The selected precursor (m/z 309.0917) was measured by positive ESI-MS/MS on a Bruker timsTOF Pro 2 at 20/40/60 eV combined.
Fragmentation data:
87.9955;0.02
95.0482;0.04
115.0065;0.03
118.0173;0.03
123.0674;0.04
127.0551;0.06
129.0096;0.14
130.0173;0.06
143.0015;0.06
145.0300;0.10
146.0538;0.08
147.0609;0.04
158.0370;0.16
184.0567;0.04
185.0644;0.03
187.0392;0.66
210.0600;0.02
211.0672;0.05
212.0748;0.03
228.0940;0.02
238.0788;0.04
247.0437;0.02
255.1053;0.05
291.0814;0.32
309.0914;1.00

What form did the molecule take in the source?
[M+H]+
What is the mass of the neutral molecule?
308.0840
Report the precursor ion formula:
C14H15ClFN4O+
Which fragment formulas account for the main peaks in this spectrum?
291.0814 C14H13ClFN4+, 255.1053 C14H12FN4+, 187.0392 C6H8ClN4O+, 147.0609 C10H8F+, 146.0538 C10H7F+
Loss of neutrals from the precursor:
H2O (water) to 291.0814
Formula:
C14H14ClFN4O
Anyone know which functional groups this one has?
alcohol; benzene ring; pyrrolidine; pyrimidine; aryl fluoride; aryl chloride
Structure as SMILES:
Nc1ncnc(N2CC(O)CC2c2ccc(F)cc2)c1Cl
